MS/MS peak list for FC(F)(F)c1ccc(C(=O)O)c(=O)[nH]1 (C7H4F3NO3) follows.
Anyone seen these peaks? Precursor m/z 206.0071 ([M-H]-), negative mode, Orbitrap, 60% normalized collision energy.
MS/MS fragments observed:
# Mass;norm. int.
41.998;4
50.003;5
68.995;100
92.014;26
115.000;6
162.017;39
